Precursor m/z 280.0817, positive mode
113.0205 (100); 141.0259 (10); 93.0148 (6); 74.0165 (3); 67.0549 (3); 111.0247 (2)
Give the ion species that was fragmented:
[M+H]+
Monoisotopic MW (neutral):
279.0741
Candidate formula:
C11H15F2NO3S
Resolved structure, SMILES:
CCC(CCO)NS(=O)(=O)c1ccc(F)c(F)c1
Compound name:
3,4-difluoro-N-(1-hydroxypentan-3-yl)benzene-1-sulfonamide
Instrument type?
Bruker timsTOF Pro 2
Energy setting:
60 eV
Collision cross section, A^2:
154.5
